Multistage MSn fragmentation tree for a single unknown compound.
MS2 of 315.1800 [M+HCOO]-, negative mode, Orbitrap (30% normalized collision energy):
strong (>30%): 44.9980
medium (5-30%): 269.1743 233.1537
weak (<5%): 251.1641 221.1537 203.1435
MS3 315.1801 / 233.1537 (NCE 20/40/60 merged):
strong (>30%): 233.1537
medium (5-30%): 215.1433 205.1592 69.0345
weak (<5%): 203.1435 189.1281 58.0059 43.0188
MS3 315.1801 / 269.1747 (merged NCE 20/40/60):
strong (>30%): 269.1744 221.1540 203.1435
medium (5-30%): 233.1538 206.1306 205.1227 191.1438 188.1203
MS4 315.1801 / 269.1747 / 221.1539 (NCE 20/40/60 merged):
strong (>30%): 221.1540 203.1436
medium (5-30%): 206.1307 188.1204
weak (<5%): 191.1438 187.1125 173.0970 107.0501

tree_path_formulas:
C16H27O6-, minus CH6O4 gives C15H21O2-
C16H27O6-, minus CH2O2 gives C15H25O4-, minus CH4O2 gives C14H21O2-
{"formula": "C15H26O4", "smiles": "CC1(C)CCCC2(C)C1C(O)C=C(CO)C2(O)CO", "name": "12-Hydroxy-6-epi-albrassitriol"}
